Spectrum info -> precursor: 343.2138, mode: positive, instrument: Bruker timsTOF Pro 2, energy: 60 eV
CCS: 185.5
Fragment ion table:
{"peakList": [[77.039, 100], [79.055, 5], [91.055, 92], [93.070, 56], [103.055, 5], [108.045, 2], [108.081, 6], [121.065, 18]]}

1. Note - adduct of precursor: [M+H]+
2. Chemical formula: C19H26N4O2
3. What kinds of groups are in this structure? alcohol, tertiary amine, benzene ring, piperidine, pyrrolidine
4. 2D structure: Cc1noc(C23CCN(C)CC2CN(Cc2ccc(CO)cc2)C3)n1
